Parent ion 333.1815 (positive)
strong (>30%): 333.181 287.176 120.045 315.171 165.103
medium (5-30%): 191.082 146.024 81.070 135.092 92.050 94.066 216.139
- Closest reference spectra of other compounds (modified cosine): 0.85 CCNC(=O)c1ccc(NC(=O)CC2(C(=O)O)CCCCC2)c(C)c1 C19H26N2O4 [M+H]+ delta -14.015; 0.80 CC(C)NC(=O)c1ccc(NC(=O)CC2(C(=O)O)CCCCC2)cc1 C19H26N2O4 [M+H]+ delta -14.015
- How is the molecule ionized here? [M+H]+
- Possible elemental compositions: C18H24N2O4 (+1.9 ppm), C12H26F2N2O6 (-5.0 ppm), C18H27ClF2O (+7.1 ppm), C15H28N2O4S (-8.3 ppm), C14H20N8O2 (+9.9 ppm); 35 CHNOPSFCl formulas within 10 ppm
- Candidate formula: C18H24N2O4
- MS2 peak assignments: 315.171 C18H23N2O3+; 287.176 C17H23N2O2+; 120.045 C7H6NO+
- Losses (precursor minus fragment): H2O (water) to 315.171; CH2O2 (formic acid (or H2O + CO)) to 287.176
- Candidate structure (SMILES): C1(CC(=O)Nc2ccc(C(=O)NCC)cc2)(C(=O)O)CCCCC1
- What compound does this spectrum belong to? 1-({[4-(ethylcarbamoyl)phenyl]carbamoyl}methyl)cyclohexane-1-carboxylic acid
- Instrument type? Bruker timsTOF Pro 2
- Which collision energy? 20/40/60 eV combined
- CCS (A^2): 188.4
